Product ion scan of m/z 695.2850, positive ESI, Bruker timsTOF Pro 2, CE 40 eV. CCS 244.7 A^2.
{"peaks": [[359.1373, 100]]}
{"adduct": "[2M+Na]+", "formula": "C20H20N2O3", "fragments": "359.1373 C20H20N2NaO3+", "rdbe": "12", "smiles": "COc1ccc2c(CC(=O)N(Cc3cccnc3)C3CC3)coc2c1"}
